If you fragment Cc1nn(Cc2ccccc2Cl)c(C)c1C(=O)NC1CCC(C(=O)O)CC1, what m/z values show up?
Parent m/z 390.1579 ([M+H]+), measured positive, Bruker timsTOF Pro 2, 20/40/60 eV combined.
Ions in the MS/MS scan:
0-5%: 123.056 [C6H7N2O+] 99.000
5-30%: 247.064 [C13H12ClN2O+] 221.085 [C12H14ClN2+] 89.039 [C7H5+]
30-100%: 390.159 [C20H25ClN3O3+] 125.016 [C7H6Cl+]
Collision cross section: 200.5
